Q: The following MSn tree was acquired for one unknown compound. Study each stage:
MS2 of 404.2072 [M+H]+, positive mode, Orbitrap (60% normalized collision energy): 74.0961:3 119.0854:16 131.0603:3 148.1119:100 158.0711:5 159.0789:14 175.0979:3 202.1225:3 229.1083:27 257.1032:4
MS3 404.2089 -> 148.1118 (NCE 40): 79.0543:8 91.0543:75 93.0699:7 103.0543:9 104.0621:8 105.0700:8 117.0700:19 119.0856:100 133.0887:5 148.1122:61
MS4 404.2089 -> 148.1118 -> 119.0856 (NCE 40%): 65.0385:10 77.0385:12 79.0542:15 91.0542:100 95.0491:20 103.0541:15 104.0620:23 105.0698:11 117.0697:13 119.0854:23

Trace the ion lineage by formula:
C23H26N5O2+ -(C13H12N4O2)-> C10H14N+ -(CH3N)-> C9H11+
Which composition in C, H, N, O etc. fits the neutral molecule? C23H25N5O2. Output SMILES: Cc1cc(C)c(N2CC(C(=O)NCc3ccnc(-n4ccnc4)c3)CC2=O)c(C)c1.
